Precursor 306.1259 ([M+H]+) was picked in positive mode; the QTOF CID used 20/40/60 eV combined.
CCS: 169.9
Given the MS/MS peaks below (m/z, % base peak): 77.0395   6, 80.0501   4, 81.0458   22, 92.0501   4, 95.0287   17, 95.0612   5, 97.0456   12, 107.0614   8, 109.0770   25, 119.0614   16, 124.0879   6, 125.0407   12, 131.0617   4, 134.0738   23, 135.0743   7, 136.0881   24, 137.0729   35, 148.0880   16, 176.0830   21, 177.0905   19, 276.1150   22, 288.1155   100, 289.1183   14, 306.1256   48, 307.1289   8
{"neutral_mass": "305.1176", "precursor_ion": "C15H17FN3O3+", "fragments": "288.1155 C15H15FN3O2+; 276.1150 C14H15FN3O2+; 95.0287 C6H4F+", "neutral_losses": "H2O (water) to 288.1155, CH2O (formaldehyde) to 276.1150", "formula": "C15H16FN3O3", "rdbe": "9", "groups": "amide, benzene ring, pyrazole, aryl fluoride", "smiles": "c1ccc(F)c(OCC(=O)NC2CCOC2c2ccn[nH]2)c1"}
